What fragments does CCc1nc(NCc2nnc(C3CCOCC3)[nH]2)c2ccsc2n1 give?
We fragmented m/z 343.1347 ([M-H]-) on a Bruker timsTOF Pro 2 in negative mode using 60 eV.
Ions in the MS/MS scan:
89.015 4
95.992 25
121.995 15
123.002 27
163.021 5
178.045 100
CCS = 193.8
